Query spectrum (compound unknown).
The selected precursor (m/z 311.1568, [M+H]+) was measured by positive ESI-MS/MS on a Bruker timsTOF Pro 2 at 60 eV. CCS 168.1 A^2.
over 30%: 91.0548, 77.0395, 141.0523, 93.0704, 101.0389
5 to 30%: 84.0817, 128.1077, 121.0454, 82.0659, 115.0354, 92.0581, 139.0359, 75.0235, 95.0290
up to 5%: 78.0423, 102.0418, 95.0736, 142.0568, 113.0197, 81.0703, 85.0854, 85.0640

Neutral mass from [M+H]+: 311.1568 - 1.0073 = 310.1495 Da.
Candidates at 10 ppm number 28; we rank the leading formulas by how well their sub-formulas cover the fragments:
C16H20F2N2O2 +0.8 ppm, 100%
C12H16F2N8 +9.4 ppm, 95%
C11H18N8O3 -2.1 ppm, 94%
C16H23FN2OS -6.4 ppm, 85%
C9H17F3N8O +5.7 ppm, 83%
Final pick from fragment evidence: C16H20F2N2O2, at +0.8 ppm, RDBE 7.
Reading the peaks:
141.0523 C8H7F2+, loss of C8H14N2O2
128.1077 C7H14NO+, loss of C9H7F2NO
121.0454 C8H6F+, loss of C8H15FN2O2
101.0389 C8H5+, loss of C8H16F2N2O2
93.0704 C7H9+, loss of C9H12F2N2O2
84.0817 C5H10N+, loss of C11H11F2NO2; tetrahydropyridinium (piperidine type)
82.0659 C5H8N+, loss of C11H13F2NO2
The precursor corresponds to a C16H20F2N2O2 species with structure O=C(NCCc1ccc(F)c(F)c1)N1C2CCC1CC(O)C2.
